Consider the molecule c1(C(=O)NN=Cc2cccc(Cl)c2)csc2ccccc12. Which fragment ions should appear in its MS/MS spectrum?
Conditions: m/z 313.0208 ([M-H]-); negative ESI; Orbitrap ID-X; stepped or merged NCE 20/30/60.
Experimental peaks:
Major (over 30%): 41.998,133.011,158.007,313.022
Moderate (5 to 30%): 174.001,176.018,201.013
Minor (up to 5%): 81.975,150.995
